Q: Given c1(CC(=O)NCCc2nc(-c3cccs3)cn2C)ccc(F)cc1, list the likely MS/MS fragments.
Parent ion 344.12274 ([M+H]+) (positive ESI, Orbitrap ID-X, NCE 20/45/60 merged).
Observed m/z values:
94.06479|0.03 <C6H8N+>,97.01034|0.06,109.04450|0.05 <C7H6F+>,138.03690|0.18,179.06372|0.08 <C9H11N2S+>,191.06361|1.00 <C10H11N2S+>,192.07122|0.02 <C10H12N2S+>,208.09030|0.15 <C10H14N3S+>,326.11194|0.02 <C18H17FN3S+>,344.12201|0.83 <C18H19FN3OS+>
